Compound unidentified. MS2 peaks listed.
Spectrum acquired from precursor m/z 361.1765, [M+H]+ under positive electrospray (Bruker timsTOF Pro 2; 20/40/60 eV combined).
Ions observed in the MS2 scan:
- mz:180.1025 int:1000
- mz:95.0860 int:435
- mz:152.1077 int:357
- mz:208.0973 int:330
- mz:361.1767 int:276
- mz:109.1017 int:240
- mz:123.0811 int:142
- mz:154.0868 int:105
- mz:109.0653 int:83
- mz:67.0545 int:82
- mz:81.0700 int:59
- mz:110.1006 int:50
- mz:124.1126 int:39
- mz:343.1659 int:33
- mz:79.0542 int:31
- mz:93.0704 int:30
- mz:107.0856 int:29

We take [M+H]+, so the intact neutral weighs 361.1765 - 1.0073 = 360.1692 Da.
Accurate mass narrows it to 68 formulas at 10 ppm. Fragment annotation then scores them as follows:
C12H24N8O3S 0.0 ppm, 98%
C19H24N2O5 +1.9 ppm, 98%
C14H25ClN6O3 +4.3 ppm, 98%
C13H25N6O4P +4.8 ppm, 98%
Candidate C19H24N2O5 preferred (+1.9 ppm, RDBE 9); candidates such as C12H24N8O3S achieve the same coverage only with more heteroatom kinds.
Top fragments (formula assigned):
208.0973 C11H14NO3+, loss of C8H11NO2
180.1025 C10H14NO2+, loss of C9H11NO3
152.1077 C9H14NO+, loss of C10H11NO4
109.1017 C8H13+, loss of C11H12N2O5
95.0860 C7H11+, loss of C12H14N2O5
Assign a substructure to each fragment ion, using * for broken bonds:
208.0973 *C(=O)CN1C(=O)CC2(CCCCC2)C1=O
180.1025 *CN1C(=O)CC2(CCCCC2)C1=O
95.0860 *CC1(*)CCCCC1
Assigned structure COc1cc(NC(=O)CN2C(=O)CC3(CCCCC3)C2=O)cc(OC)c1; molecular formula C19H24N2O5.
